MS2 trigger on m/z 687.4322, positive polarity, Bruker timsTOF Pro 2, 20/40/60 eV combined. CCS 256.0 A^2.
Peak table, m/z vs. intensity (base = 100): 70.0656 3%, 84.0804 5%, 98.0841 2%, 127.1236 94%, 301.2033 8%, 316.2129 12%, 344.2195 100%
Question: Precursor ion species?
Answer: [2M+H]+
Question: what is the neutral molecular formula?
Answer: C17H25N7O
Question: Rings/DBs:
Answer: 9
Question: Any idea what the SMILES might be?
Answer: Cc1ccc(NC(=O)C(C)N2CCN(C)CC2)cc1-n1nnnc1C
